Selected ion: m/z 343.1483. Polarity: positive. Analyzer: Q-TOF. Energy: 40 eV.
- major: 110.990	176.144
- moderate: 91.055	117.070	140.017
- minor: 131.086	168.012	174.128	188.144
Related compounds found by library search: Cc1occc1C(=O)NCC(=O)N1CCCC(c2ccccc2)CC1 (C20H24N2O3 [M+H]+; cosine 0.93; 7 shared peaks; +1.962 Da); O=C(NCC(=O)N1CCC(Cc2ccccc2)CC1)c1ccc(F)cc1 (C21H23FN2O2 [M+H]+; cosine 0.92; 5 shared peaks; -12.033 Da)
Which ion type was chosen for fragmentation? [M+H]+
Formula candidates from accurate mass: C14H25F2O5P (+0.7 ppm), C19H22N2O2S (+2.4 ppm), C9H20F2N8O2S (+3.6 ppm); 65 CHNOPSFCl formulas within 10 ppm
Give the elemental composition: C19H22N2O2S
Ion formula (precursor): C19H23N2O2S+
Product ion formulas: 176.144 C12H18N+; 140.017 C6H6NOS+; 117.070 C9H9+; 110.990 C5H3OS+; 91.055 C7H7+
RDB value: 10
Compound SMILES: O=C(NCC(=O)N1CCC(Cc2ccccc2)CC1)c1cccs1
